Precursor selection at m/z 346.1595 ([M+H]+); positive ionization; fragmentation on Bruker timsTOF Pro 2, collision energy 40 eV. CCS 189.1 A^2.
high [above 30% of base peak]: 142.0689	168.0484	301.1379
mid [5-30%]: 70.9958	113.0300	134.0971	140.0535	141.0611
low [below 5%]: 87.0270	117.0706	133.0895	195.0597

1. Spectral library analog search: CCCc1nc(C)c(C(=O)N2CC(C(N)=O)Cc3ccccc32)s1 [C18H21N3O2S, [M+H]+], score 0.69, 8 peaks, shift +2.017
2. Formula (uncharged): C18H23N3O2S
3. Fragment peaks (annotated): 301.1379 C17H21N2OS+, 195.0597 C9H11N2OS+, 168.0484 C8H10NOS+, 142.0689 C7H12NS+, 141.0611 C7H11NS+, 140.0535 C7H10NS+, 134.0971 C9H12N+, 113.0300 C5H7NS+
4. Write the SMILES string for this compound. CCCc1nc(C)c(C(=O)NC(C(N)=O)C(C)c2ccccc2)s1
5. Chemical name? 2-[(4-methyl-2-propyl-1,3-thiazol-5-yl)formamido]-3-phenylbutanamide
